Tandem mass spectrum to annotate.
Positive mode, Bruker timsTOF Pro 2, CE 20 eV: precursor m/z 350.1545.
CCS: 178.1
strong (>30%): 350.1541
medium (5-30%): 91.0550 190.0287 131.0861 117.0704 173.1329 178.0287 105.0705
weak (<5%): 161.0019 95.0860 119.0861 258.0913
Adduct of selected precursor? [M+H]+
Anyone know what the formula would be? C17H23N3O3S
Structure, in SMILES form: CCC1(Cc2ccccc2)CCCN1S(=O)(=O)c1c(N)noc1C
Structure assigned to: 4-[(2-benzyl-2-ethylpyrrolidin-1-yl)sulfonyl]-5-methyl-1,2-oxazol-3-amine
